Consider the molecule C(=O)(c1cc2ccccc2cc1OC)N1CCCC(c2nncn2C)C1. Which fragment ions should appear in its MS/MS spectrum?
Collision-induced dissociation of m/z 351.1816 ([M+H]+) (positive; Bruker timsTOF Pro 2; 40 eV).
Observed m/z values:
Mz 185.060 intensity 1000 ion C12H9O2+, Mz 127.055 intensity 117 ion C10H7+, Mz 170.037 intensity 59, Mz 129.070 intensity 42 ion C10H9+
Ion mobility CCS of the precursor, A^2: 185.6
